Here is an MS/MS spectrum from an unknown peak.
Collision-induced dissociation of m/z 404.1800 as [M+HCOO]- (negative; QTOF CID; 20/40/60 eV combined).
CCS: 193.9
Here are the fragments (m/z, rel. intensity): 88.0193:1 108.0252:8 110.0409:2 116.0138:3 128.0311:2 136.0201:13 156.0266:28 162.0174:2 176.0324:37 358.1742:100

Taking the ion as [M+HCOO]-, the neutral mass is 404.1800 - 44.9982 = 359.1818 Da.
Taking C17H24F3N3O2 from the 46 candidates at 10 ppm (-0.7 ppm error, RDBE 6).
Working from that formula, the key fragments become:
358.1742 C17H23F3N3O2-, loss of formic acid from the adduct (CH2O2)
176.0324 C7H5F3NO-, loss of C11H20N2O3
156.0266 C7H4F2NO-, loss of C11H21FN2O3
136.0201 C7H3FNO-, loss of C11H22F2N2O3
116.0138 C7H2NO-, loss of C11H23F3N2O3
The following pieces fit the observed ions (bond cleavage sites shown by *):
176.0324 *Cn1cccc(C(F)(F)F)c1=O
Answer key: 2-[2-oxo-3-(trifluoromethyl)-1,2-dihydropyridin-1-yl]-N-{[1-(propan-2-yl)piperidin-3-yl]methyl}acetamide (C17H24F3N3O2); SMILES C(C(=O)NCC1CCCN(C(C)C)C1)n1cccc(C(F)(F)F)c1=O
